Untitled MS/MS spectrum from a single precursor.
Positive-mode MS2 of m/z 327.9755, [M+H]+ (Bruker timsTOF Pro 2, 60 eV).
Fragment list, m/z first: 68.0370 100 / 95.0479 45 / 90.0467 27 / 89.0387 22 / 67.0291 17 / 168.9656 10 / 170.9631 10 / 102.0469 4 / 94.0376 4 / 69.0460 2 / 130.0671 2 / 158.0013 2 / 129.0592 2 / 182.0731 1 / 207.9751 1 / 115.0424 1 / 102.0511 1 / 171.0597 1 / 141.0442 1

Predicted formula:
C11H10BrN3O2S
Compound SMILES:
Cc1cc(Br)ccc1S(=O)(=O)Nc1cnccn1
